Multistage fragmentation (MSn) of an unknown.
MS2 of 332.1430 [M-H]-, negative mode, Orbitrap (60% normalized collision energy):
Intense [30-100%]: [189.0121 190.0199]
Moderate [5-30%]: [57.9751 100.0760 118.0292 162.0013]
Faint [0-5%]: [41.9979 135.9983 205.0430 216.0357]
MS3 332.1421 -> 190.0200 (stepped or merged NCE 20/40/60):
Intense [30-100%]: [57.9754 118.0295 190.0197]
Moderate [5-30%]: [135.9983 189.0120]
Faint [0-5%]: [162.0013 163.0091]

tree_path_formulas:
C17H22N3O2S- -(C8H16NO)-> C9H6N2OS-
Q: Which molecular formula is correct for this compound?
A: C17H23N3O2S
Q: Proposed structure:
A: COc1ccc(-c2cnc(SCCNC(=O)C(C)(C)C)[nH]2)cc1
Q: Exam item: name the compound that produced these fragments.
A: N-(2-((5-(4-methoxyphenyl)-1H-imidazol-2-yl)thio)ethyl)pivalamide
